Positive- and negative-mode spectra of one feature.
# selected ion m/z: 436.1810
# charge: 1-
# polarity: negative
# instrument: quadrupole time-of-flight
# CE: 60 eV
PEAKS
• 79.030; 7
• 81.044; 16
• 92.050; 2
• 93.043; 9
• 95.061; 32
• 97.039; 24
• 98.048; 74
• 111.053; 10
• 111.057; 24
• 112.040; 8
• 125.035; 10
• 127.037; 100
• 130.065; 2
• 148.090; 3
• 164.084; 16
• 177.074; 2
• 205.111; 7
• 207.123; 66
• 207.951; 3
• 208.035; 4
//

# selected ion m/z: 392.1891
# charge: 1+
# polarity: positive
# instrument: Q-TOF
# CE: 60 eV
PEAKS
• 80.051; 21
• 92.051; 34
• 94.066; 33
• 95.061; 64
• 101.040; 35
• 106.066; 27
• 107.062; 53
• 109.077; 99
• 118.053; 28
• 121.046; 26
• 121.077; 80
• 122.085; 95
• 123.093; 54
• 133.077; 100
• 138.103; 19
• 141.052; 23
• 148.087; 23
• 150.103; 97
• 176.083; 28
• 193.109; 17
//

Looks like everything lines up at 391.1828 from 436.1810 as [M+HCOO]-, 391.1818 from 392.1891 as [M+H]+ neutral.
Deduce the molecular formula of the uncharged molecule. C19H23F2N5O2
Interpreted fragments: from the [M+HCOO]- precursor, 127.037 C7H5F2-; 111.057 C5H7N2O-; 97.039 C4H5N2O-; 95.061 C5H7N2-; 81.044 C4H5N2-
Please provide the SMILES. CC(=O)NC1CN(C(=O)NCCc2cc(F)ccc2F)CC1c1ccnn1C
